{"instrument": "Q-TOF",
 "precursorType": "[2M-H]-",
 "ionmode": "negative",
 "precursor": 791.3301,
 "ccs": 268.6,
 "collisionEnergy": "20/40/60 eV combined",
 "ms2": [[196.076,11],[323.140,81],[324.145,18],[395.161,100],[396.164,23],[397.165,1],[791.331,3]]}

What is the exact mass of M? 396.1685. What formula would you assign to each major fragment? 395.161 C22H23N2O5-, 323.140 C19H19N2O3-, 196.076 C13H10NO-. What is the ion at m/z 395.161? C22H23N2O5-. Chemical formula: C22H24N2O5. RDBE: 12. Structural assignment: O=C(O)CCN(CC1CCCO1)C(=O)c1ccc(C(=O)Nc2ccccc2)cc1.
